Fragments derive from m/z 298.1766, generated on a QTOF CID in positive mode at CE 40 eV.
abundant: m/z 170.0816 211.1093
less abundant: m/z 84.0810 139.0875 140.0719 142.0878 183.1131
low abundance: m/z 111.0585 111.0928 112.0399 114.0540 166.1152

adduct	[M+H]+
neutral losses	C4H9NO (morpholine) to 211.1093
formula	C14H23N3O4
smiles	C1CCNC(=O)C(C)N1C(=O)CCC(=O)N1CCOCC1
